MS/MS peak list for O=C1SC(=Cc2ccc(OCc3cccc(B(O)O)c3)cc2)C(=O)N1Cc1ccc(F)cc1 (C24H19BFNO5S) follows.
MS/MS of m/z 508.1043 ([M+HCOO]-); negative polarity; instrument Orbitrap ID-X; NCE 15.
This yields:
S (above 30% of base peak) at m/z 44.9978 402.1311.
M (5-30%) at m/z 508.1038 418.1068 462.0987 311.0549 462.0928.
